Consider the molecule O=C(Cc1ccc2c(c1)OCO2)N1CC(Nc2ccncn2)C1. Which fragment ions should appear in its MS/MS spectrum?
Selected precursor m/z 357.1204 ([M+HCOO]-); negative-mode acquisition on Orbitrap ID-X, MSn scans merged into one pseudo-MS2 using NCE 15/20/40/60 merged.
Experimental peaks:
(41.9982 31) "CNO-"
(44.9976 23) "CHO2-"
(94.0406 15) "C4H4N3-"
(107.0498 50) "C7H7O-"
(133.0289 33) "C8H5O2-"
(135.0445 20) "C8H7O2-"
(175.0615 67)
(311.1127 100) "C16H15N4O3-"
